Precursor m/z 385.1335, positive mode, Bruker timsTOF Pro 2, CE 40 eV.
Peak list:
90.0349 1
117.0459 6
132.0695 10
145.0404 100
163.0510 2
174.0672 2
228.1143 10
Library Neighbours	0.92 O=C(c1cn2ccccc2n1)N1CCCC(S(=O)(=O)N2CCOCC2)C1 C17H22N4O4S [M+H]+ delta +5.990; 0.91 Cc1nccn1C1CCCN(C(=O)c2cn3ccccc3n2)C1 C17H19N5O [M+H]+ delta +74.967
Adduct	[M+H]+
Candidate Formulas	C19H20N4O3S (+1.6 ppm), C24H17FN2O2 (-3.1 ppm), C21H18F2N2O3 (-6.1 ppm); 132 CHNOPSFCl formulas within 10 ppm
Formula	C19H20N4O3S
Fragments	228.1143 C13H14N3O+; 145.0404 C8H5N2O+; 117.0459 C7H5N2+
Smiles	C1CCC(S(=O)(=O)Nc2ccccc2)CN1C(=O)c1cn2ccccc2n1
